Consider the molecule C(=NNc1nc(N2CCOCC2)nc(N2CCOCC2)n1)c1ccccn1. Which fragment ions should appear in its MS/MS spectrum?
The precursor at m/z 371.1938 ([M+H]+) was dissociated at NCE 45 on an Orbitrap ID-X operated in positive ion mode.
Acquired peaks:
mz,intensity,formula
105.045,100,C6H5N2+
267.156,30,C11H19N6O2+
371.194,28,C17H23N8O2+
223.130,26,C9H15N6O+
221.115,11,C9H13N6O+
138.066,9,
179.104,5,C7H11N6+
235.130,5,C10H15N6O+
111.066,5,
209.113,3,C8H13N6O+
191.104,3,C8H11N6+
265.140,2,C11H17N6O2+
236.138,2,
